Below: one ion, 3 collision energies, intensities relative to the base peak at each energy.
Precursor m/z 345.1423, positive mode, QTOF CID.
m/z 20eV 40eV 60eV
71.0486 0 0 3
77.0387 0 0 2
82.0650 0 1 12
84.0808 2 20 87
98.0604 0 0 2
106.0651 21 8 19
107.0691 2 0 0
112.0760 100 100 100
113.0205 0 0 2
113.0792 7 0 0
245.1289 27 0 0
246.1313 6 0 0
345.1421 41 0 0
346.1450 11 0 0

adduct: [M+H]+
fragments: 245.1289 C14H17N2O2+; 112.0760 C6H10NO+; 106.0651 C7H8N+; 84.0808 C5H10N+; 82.0650 C5H8N+
formula: C16H19F3N2O3
smiles: CN1C(=O)CCCC1C(=O)Nc1ccc(COCC(F)(F)F)cc1
